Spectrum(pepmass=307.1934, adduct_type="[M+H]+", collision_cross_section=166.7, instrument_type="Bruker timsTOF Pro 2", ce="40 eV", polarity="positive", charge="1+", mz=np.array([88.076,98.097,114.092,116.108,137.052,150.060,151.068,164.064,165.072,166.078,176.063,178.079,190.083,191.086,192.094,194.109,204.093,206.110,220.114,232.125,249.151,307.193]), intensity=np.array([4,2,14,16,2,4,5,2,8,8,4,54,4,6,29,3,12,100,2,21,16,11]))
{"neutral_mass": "306.1856", "fragments": "206.110 C11H13FN3+; 192.094 C10H11FN3+; 178.079 C9H9FN3+", "formula": "C16H23FN4O", "groups": "alcohol, tertiary amine, aniline nitrogen, benzene ring, imidazole, aryl fluoride", "smiles": "CC(CO)N1CCCN(c2nc3c(F)cccc3n2C)CC1"}
